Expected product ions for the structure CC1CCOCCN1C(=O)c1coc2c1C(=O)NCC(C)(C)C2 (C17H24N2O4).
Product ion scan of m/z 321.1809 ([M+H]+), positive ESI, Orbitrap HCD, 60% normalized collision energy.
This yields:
strong (>30%): 161.0596 [C10H9O2+] 206.0811 [C11H12NO3+] 207.0651 [C11H11O4+]
medium (5-30%): 105.0698 [C8H9+] 133.0648 [C9H9O+] 146.0237 [C8H4NO2+] 147.0441 [C9H7O2+] 150.0185 [C7H4NO3+] 164.0342 [C8H6NO3+] 189.0546 [C11H9O3+]
weak (<5%): 79.0542 [C6H7+] 116.1068 [C6H14NO+]
